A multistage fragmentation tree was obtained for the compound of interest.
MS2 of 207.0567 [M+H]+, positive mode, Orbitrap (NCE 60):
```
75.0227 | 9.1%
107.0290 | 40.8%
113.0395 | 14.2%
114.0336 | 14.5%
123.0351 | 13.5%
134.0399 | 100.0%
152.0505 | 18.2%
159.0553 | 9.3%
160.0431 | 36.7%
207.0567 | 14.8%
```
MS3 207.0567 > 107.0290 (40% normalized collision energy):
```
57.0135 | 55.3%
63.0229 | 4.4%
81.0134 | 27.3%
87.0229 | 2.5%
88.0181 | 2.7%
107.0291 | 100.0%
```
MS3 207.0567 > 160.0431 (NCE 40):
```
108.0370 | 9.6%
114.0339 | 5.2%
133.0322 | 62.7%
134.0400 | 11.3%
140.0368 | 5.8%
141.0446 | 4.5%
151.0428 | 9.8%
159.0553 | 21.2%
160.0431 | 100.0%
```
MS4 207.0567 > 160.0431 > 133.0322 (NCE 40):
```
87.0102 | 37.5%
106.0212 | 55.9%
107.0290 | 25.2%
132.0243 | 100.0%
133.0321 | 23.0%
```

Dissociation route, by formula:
C10H8FN2O2+ -(CH3O2)-> C9H5FN2+ -(CHN)-> C8H4FN+
Formula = C10H7FN2O2
Smiles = c1cc(-n2ccc(C(=O)O)n2)ccc1F
